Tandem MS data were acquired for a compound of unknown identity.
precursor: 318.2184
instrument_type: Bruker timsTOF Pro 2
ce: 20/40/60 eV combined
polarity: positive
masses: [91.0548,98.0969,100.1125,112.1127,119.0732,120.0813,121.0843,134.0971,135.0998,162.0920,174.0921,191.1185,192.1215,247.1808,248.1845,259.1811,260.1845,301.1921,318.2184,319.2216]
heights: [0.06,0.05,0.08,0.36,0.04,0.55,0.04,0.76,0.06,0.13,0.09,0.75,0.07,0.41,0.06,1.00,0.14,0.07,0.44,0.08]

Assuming [M+H]+, subtracting the adduct gives 318.2184 - 1.0073 = 317.2111 Da for the neutral.
Within 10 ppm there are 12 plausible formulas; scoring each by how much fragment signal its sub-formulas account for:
C11H27N9S +0.3 ppm, 41%
C18H27N3O2 +2.5 ppm, 91%
C8H25F2N9O2 +3.8 ppm, 43%
C13H28ClN7 +5.2 ppm, 53%
C11H24FN9O +7.4 ppm, 70%
Best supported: C18H27N3O2, mass error +2.5 ppm, RDBE 7.
Main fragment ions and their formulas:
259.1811 C16H23N2O+, loss of C2H5NO
247.1808 C15H23N2O+, loss of C3H5NO
191.1185 C11H15N2O+, loss of C7H13NO
174.0921 C11H12NO+, loss of C7H16N2O
162.0920 C10H12NO+, loss of C8H16N2O
134.0971 C9H12N+, loss of C9H16N2O2
120.0813 C8H10N+, loss of C10H18N2O2
112.1127 C7H14N+, loss of C11H14N2O2
100.1125 C6H14N+, loss of C12H14N2O2
Solution: 3-[(3-methylphenyl)[2-(4-methylpiperidin-1-yl)-2-oxoethyl]amino]propanamide (C18H27N3O2), SMILES Cc1cccc(N(CCC(N)=O)CC(=O)N2CCC(C)CC2)c1.
